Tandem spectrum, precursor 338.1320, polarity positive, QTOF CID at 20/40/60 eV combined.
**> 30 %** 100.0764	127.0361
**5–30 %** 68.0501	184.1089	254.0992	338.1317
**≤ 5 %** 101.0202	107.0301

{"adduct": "[M+H]+", "neutral_mass": "337.1238", "precursor_ion": "C16H18F2N3O3+", "fragments": "254.0992 C13H14F2NO2+, 127.0361 C7H5F2+, 100.0764 C5H10NO+", "formula": "C16H17F2N3O3", "groups": "amide, methoxy, benzene ring, pyrrolidine, aryl fluoride", "smiles": "C(C(=O)N1CC(OC)CC1c1nc(C)no1)c1cc(F)ccc1F"}
